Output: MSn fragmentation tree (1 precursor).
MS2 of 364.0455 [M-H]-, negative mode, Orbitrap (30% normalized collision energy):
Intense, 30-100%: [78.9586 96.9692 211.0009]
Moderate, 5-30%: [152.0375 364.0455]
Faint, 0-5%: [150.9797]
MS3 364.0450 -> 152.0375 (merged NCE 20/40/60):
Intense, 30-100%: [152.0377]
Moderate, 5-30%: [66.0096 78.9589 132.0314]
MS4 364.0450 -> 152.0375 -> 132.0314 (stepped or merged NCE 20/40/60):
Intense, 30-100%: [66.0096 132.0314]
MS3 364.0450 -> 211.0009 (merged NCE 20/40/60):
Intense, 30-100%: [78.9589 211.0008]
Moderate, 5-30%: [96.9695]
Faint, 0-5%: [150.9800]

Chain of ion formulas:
C10H12FN5O7P- -(C5H9O7P)-> C5H3FN5- -(FH)-> C5H2N5-
Formula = C10H13FN5O7P
Smiles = Nc1nc(F)nc2c1ncn2C1OC(COP(=O)(O)O)C(O)C1O
Name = fludarabine phosphate
